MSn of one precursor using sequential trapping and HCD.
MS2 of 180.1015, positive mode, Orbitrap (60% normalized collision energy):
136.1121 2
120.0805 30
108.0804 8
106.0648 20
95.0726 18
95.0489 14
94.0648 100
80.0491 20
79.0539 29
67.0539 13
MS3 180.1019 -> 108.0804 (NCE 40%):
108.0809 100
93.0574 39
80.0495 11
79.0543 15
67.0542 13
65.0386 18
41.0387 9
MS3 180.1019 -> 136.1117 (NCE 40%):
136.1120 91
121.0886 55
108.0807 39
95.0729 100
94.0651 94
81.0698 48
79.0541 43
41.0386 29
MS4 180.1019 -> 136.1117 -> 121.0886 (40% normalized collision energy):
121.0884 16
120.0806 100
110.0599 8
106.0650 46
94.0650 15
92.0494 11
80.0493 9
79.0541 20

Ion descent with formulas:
C10H14NO2+ -(C3H4O2)-> C7H10N+
C10H14NO2+ -(CO2)-> C9H14N+ -(CH3)-> C8H11N+
Ion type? [M+H]+. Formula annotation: C10H13NO2. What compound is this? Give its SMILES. Cc1cc(C(=O)O)c(C)n1C1CC1.
